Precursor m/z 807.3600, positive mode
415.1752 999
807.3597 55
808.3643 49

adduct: [2M+Na]+
neutral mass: 392.1848
formula: C22H24N4O3
fragments: 415.1752 C22H24N4NaO3+
instrument: Bruker timsTOF Pro 2
collision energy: 20 eV
ccs: 285.8
